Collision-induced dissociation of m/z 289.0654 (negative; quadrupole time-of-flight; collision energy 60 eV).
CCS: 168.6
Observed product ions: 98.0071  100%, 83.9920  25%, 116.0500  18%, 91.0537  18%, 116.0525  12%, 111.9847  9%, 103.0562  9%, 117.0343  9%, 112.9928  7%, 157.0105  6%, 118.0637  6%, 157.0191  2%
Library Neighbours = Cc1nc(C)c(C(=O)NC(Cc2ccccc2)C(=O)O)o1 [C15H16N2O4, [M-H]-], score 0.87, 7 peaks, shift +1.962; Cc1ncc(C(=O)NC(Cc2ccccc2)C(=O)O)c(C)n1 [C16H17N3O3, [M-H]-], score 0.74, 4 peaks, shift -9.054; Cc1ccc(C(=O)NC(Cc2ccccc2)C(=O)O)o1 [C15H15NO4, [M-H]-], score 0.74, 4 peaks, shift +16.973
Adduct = [M-H]-
Formula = C14H14N2O3S
Fragments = 116.0500 C8H6N-, 112.9928 C4H3NOS-, 111.9847 C4H2NOS-, 98.0071 C4H4NS-, 91.0537 C7H7-, 83.9920 C3H2NS-
Smiles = Cc1ncc(C(=O)NC(Cc2ccccc2)C(=O)O)s1
